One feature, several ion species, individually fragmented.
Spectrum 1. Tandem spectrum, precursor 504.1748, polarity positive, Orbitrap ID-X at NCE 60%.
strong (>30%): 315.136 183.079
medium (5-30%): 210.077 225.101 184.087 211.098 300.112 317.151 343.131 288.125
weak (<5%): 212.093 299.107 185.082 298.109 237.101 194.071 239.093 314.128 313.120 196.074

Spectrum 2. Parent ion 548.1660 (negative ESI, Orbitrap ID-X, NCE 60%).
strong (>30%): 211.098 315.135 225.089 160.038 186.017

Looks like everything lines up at 503.1675 from 504.1748 as [M+H]+, 503.1678 from 548.1660 as [M+HCOO]- neutral.
{"formula": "C26H20F3N7O", "fragments": "from the [M+H]+ precursor, 298.109 C18H12N5+, 212.093 C11H10N5+, 210.077 C11H8N5+", "class": "Benzene and substituted derivatives / Anilides", "smiles": "Cc1ccc(C(=O)Nc2cccc(C(F)(F)F)c2)cc1Nc1nc(-c2cccnc2)nc2nn(C)cc12", "name": "NVP-BHG712 isomer"}
